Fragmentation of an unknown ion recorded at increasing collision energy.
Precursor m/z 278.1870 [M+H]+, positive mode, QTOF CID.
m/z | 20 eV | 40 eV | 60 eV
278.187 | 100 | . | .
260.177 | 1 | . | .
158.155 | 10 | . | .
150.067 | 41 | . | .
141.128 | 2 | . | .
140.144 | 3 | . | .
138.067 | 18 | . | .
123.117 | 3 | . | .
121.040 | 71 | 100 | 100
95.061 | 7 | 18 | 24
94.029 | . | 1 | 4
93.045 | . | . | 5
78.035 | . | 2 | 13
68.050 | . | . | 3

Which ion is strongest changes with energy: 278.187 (C15H24N3O2+) at the low end, 121.040 (C6H5N2O+) at the high end.
Identify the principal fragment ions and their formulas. 150.067 C7H8N3O+, 138.067 C6H8N3O+, 121.040 C6H5N2O+, 95.061 C5H7N2+, 78.035 C5H4N+. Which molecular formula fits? C15H23N3O2. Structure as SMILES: CC(C)(C)C1OCCC1CNC(=O)Nc1cccnc1.
